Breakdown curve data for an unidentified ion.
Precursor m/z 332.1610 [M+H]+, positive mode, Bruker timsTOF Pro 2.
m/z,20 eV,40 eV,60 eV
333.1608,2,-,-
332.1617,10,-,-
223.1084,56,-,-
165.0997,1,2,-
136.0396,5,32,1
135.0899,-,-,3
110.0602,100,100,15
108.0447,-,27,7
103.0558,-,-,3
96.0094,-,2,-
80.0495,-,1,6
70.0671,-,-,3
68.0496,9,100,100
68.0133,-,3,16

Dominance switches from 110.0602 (C6H8NO+) to 68.0496 (C4H6N+) across the collision energy range.
- Major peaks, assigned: 223.1084 C11H15N2O3+; 136.0396 C7H6NO2+; 110.0602 C6H8NO+; 108.0447 C6H6NO+; 68.0496 C4H6N+; 68.0133 C3H2NO+
- So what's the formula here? C17H21N3O4
- Structure, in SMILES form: Cc1noc(C)c1COC1CCN(C(=O)c2conc2C2CC2)C1
- So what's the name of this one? 4-({[1-(3-cyclopropyl-1,2-oxazole-4-carbonyl)pyrrolidin-3-yl]oxy}methyl)-3,5-dimethyl-1,2-oxazole
